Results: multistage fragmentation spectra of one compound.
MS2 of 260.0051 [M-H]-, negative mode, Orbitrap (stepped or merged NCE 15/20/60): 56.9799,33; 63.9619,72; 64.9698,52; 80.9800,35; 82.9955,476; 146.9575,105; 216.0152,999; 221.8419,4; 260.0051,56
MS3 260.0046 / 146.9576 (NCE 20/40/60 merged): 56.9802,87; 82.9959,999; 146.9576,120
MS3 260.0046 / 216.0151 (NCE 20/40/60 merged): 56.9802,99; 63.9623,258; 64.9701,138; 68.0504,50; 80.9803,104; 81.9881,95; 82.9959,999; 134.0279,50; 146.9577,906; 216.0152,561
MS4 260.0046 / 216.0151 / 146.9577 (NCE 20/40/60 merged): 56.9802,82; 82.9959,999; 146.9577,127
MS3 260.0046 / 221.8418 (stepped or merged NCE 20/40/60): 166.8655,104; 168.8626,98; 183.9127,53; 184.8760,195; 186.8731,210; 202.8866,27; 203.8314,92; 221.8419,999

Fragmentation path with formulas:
C9H10NO4S2-, minus C5H7NO2 gives C4H3O2S2-
C9H10NO4S2-, minus CO2 gives C8H10NO2S2-, minus C4H7N gives C4H3O2S2-
Question: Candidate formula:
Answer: C9H11NO4S2
Question: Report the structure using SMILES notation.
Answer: O=C(O)c1cc(S(=O)(=O)N2CCCC2)cs1
Question: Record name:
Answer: 4-(Pyrrolidin-1-ylsulfonyl)thiophene-2-carboxylic acid
